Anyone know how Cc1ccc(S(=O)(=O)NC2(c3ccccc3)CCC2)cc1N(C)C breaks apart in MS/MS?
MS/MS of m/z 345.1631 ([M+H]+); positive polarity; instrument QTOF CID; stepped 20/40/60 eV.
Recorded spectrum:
118.0655:3 "C8H8N+"
119.0730:5 "C8H9N+"
120.0810:12 "C8H10N+"
121.0766:16
122.0602:8
135.1015:8
185.0384:23
199.0540:12
200.0621:100
202.0585:6
215.0857:78
217.0830:5
345.1641:77 "C19H25N2O2S+"
Collision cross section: 181.3
